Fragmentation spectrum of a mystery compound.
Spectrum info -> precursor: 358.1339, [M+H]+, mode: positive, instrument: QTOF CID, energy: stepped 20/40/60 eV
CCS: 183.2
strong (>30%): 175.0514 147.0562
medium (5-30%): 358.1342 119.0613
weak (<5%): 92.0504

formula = C17H19N5O2S
smiles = C1CN(c2nccs2)CCCN1C(=O)c1ccc2c(c1)[nH]c(=O)n2C
name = 1-methyl-5-[4-(1,3-thiazol-2-yl)-1,4-diazepane-1-carbonyl]-2,3-dihydro-1H-1,3-benzodiazol-2-one
